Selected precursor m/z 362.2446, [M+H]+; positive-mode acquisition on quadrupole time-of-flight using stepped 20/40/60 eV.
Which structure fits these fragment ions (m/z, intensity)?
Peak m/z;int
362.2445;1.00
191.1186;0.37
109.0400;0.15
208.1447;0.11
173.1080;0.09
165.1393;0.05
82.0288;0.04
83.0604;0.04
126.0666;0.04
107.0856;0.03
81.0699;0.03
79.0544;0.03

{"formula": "C20H31N3O3", "smiles": "C1CCCC(c2nn(C)cc2C(=O)NC2CCOC3(CCOCC3)C2)C1"}
